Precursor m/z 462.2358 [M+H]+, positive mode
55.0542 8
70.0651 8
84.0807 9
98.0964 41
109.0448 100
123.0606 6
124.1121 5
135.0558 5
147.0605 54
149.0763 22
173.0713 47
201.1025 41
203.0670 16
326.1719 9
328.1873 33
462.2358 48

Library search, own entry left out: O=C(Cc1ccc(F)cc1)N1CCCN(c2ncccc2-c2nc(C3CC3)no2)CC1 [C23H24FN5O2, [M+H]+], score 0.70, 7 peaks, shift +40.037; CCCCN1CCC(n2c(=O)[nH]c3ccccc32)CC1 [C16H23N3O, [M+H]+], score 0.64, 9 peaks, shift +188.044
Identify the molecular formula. C28H29F2N3O
Q: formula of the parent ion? C28H30F2N3O+
Give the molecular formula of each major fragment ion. 201.1025 C12H13N2O+, 173.0713 C10H9N2O+, 147.0605 C10H8F+, 109.0448 C7H6F+, 98.0964 C6H12N+
Anything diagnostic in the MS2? 109.0448 = fluorobenzyl, 84.0807 = tetrahydropyridinium (piperidine type)
Total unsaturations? 15
Compound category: Benzenoids > Benzene and substituted derivatives > Diphenylmethanes
Which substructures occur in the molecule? tertiary amine, benzene ring, piperidine, imidazole, aryl fluoride
Compound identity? pimozide
Top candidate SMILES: O=c1[nH]c2ccccc2n1C1CCN(CCCC(c2ccc(F)cc2)c2ccc(F)cc2)CC1
MS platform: Orbitrap ID-X
Energy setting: NCE 20/45/60 merged
